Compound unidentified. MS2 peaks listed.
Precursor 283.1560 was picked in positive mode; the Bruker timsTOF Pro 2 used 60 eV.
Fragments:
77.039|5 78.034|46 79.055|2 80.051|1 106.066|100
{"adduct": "[M+H]+", "neutral_mass": "282.1481", "precursor_ion": "C16H19N4O+", "fragments": "106.066 C7H8N+, 78.034 C5H4N+, 77.039 C6H5+", "formula": "C16H18N4O", "rdbe": "10", "groups": "nitrile, pyridine", "smiles": "c1ccnc(CCn2nc(CC)c(CC)c(C#N)c2=O)c1", "name": "5,6-diethyl-3-oxo-2-[2-(pyridin-2-yl)ethyl]-2,3-dihydropyridazine-4-carbonitrile"}
